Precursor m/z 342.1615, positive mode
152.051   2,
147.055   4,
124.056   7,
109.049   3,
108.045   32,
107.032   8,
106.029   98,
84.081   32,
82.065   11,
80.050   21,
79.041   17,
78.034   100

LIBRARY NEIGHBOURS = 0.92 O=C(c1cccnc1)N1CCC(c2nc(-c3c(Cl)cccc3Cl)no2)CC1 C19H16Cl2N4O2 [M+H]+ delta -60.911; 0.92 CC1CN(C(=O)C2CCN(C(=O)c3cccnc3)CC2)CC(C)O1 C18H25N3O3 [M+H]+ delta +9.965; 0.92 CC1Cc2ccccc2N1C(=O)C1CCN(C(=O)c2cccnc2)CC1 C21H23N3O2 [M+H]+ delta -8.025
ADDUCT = [M+H]+
NEUTRAL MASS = 341.1540
FORMULA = C19H20FN3O2
GROUPS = amide; benzene ring; pyridine; piperidine; aryl fluoride
SMILES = CN(C(=O)C1CCCCN1C(=O)c1cccnc1)c1ccc(F)cc1
INSTRUMENT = Bruker timsTOF Pro 2
COLLISION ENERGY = 60 eV
CCS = 186.3
